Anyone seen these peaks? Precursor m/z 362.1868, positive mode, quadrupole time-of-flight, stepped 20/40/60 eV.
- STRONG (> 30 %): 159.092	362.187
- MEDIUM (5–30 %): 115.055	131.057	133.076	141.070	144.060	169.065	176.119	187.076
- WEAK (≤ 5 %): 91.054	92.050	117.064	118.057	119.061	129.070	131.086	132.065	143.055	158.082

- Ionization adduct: [M+H]+
- Precursor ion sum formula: C22H24N3O2+
- Main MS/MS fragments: 187.076 C12H11O2+; 159.092 C10H11N2+; 141.070 C11H9+
- Give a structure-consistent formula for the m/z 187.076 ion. C12H11O2+
- Determine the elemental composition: C22H23N3O2
- Proposed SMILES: CC(NC(=O)C1CC12CCOc1ccccc12)c1nc2ccccc2n1C
